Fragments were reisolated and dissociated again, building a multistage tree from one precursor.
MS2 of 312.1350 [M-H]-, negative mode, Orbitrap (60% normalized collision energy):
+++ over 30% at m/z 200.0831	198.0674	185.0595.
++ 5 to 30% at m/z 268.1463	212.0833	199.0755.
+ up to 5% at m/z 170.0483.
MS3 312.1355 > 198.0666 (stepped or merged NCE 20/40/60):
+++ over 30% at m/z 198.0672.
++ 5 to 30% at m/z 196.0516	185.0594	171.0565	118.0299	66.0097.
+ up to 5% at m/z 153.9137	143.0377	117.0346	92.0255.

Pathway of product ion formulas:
C17H18N3O3- -(C6H10O2)-> C11H8N3O-
formula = C17H19N3O3
smiles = n1cnc(N2CCCC(C(=O)O)C2)cc1-c1ccc(OC)cc1
